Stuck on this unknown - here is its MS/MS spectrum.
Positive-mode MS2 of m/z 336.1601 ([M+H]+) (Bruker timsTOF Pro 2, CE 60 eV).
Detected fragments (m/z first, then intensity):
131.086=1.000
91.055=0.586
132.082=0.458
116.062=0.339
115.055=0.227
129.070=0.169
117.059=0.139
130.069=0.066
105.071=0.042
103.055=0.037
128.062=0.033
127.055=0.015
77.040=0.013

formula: C21H21NO3
smiles: O=C(O)C1CCN(C(=O)Cc2ccc3c(c2)CCC3)c2ccccc21
